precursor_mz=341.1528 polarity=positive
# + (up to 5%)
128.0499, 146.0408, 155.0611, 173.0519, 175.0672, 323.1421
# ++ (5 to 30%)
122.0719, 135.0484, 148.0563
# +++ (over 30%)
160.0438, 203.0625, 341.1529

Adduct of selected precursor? [M+H]+. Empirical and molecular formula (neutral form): C17H17FN6O. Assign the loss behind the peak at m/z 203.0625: C6H10N4. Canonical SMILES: Cc1cc(F)ccc1-n1ccc(C(=O)NCc2nncn2C2CC2)n1. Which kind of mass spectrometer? Bruker timsTOF Pro 2. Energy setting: stepped 20/40/60 eV. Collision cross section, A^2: 186.8.
